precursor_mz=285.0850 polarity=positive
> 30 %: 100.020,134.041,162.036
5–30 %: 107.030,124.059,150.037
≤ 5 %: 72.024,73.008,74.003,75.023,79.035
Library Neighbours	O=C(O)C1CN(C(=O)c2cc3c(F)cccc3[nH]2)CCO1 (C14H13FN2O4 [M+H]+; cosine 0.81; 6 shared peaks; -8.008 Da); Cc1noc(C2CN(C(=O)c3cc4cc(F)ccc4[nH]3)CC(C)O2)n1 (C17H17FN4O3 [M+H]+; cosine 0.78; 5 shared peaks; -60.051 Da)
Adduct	[M+H]+
Neutral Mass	284.0773
Formula	C13H11F3N2O2
Fragments	150.037 C5H6F2NO2+; 134.041 C5H6F2NO+; 124.059 C4H8F2NO+; 100.020 C4H3FNO+; 73.008 C3H2FO+
Groups	amide, alcohol, benzene ring, indole, aryl fluoride
Smiles	O=C(c1cc2cc(F)ccc2[nH]1)N1CC(O)(C(F)F)C1
Instrument	Bruker timsTOF Pro 2
Collision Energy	40 eV
Ccs	161.7
